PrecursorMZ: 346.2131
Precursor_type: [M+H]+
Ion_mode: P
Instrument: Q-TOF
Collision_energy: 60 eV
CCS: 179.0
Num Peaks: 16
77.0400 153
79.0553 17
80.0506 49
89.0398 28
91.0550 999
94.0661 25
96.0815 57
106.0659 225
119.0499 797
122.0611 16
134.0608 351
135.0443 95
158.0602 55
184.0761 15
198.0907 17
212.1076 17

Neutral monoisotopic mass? 345.2052
Fragment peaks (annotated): 158.0602 C10H8NO+, 134.0608 C8H8NO+, 119.0499 C8H7O+, 106.0659 C7H8N+, 96.0815 C6H10N+, 91.0550 C7H7+, 80.0506 C5H6N+, 77.0400 C6H5+
Diagnostic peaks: 91.0550 = benzyl/tropylium; 77.0400 = phenyl
What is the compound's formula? C19H27N3O3
Q: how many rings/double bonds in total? 8
Groups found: amide; alcohol; tertiary amine; benzene ring; piperidine; pyrrolidine
Best-matching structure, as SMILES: O=C(c1cccc(CN2CCCC2)c1)N1CCCC(O)(CC(N)=O)C1
